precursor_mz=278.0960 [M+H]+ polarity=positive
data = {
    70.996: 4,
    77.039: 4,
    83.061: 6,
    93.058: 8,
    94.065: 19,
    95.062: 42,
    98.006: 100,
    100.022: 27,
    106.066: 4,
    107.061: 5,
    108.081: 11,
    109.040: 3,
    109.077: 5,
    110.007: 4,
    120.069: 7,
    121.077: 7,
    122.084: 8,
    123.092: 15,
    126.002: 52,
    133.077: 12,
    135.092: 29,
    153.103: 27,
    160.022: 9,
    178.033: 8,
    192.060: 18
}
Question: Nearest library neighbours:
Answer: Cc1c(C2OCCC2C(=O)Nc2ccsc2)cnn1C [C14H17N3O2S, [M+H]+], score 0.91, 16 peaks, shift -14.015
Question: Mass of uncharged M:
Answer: 277.0885
Question: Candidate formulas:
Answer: C13H15N3O2S (+0.8 ppm), C10H19ClF3NS (+3.0 ppm), C10H14ClF2N5 (-6.7 ppm); 31 CHNOPSFCl formulas within 10 ppm
Question: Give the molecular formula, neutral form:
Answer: C13H15N3O2S
Question: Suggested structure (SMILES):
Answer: Cn1cc(C2OCCC2C(=O)Nc2ccsc2)cn1
Question: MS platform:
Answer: Bruker timsTOF Pro 2
Question: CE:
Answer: 40 eV
Question: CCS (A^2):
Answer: 169.5
